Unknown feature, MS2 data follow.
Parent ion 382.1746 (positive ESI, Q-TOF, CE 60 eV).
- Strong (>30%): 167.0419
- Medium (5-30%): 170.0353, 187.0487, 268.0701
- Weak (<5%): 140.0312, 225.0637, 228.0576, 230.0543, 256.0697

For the [M+H]+ case the neutral comes to 382.1746 - 1.0073 = 381.1673 Da.
My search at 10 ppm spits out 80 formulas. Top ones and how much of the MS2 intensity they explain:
C20H26F2NO2P +1.1 ppm, 100%
C15H24N7O3P -1.3 ppm, 100%
C19H22F3N3O2 +2.4 ppm, 100%
C17H19N9O2 +3.0 ppm, 98%
C17H33ClNO2PS +4.0 ppm, 98%
Product-ion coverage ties C19H22F3N3O2 with C15H24N7O3P; formula assigned as C19H22F3N3O2 (+2.4 ppm, RDBE 9).
Main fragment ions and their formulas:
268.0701 C12H9F3N3O+, loss of C7H14O
256.0697 C11H9F3N3O+, loss of C8H14O
187.0487 C8H6F3N2+, loss of C11H17NO2
170.0353 C9H4N3O+, loss of C10H19F3O
167.0419 C8H5F2N2+, loss of C11H18FNO2
Candidate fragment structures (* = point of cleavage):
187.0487 *c1c(C(F)(F)F)nc2ccccn12
Verdict: O=C(NC1CCOC2(CCCCC2)C1)c1c(C(F)(F)F)nc2ccccn12 (formula C19H22F3N3O2).
